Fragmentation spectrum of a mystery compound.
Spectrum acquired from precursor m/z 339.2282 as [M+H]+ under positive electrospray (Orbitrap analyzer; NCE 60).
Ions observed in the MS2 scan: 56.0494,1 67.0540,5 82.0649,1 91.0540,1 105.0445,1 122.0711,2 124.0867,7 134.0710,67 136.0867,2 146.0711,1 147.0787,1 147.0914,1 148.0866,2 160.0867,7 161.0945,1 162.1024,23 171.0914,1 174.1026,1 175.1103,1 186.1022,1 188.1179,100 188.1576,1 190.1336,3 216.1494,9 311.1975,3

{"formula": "C19H26N6", "name": "N-[1-(6-cyclobutylpyrimidin-4-yl)piperidin-3-yl]-N,5-dimethylpyrimidin-2-amine", "smiles": "Cc1cnc(N(C)C2CCCN(c3cc(C4CCC4)ncn3)C2)nc1"}
